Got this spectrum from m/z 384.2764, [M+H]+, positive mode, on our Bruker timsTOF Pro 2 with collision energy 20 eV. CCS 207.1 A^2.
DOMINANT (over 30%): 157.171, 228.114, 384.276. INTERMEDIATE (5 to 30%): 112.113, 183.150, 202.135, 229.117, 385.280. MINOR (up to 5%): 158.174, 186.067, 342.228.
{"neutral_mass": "383.2685", "precursor_ion": "C22H34N5O+", "formula": "C22H33N5O", "rdbe": "9", "smiles": "CC(C)n1nc(-c2ccccc2)cc1NC(=O)NC1CCC(CN(C)C)CC1"}
